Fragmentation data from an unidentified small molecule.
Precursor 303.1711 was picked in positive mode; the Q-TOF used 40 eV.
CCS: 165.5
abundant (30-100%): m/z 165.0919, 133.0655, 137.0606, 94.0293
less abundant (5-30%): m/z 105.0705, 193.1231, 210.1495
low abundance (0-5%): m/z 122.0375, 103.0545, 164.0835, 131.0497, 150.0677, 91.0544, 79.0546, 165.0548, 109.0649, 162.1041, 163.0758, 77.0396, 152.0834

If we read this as [M+H]+, the neutral should be 303.1711 - 1.0073 = 302.1638 Da.
For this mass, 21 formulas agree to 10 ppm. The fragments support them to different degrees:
C10H22N8OS +0.3 ppm, 99%
C14H23FN2O4 -1.2 ppm, 80%
C17H22N2O3 +2.6 ppm, 100%
C11H23N6O2P +6.0 ppm, 99%
C10H19FN8O2 +7.7 ppm, 99%
Best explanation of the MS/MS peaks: C17H22N2O3 (+2.6 ppm, RDBE 8).
Diagnostic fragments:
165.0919 C10H13O2+, loss of C7H10N2O
137.0606 C8H9O2+, loss of C9H14N2O
133.0655 C9H9O+, loss of C8H14N2O2
105.0705 C8H9+, loss of C9H14N2O3
94.0293 C5H4NO+, loss of C12H19NO2
Fragment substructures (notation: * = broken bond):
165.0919 *Cc1ccc(OC)c(OCC)c1
94.0293 *C(=O)c1ccc[nH]1
Verdict: [nH]1cccc1C(=O)NCCCc1ccc(OC)c(OCC)c1 (formula C17H22N2O3).
